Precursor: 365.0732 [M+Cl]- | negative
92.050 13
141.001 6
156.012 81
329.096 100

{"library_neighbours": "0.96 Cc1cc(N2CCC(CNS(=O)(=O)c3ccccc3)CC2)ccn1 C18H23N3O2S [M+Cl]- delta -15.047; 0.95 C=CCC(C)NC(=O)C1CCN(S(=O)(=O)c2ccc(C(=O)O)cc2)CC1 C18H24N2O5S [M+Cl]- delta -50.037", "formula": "C17H18N2O3S", "groups": "lactam; sulfonamide; benzene ring", "smiles": "O=C1CC(CNS(=O)(=O)c2ccccc2)CN1c1ccccc1", "instrument": "Orbitrap ID-X", "collision_energy": "NCE 15/20/60 merged"}
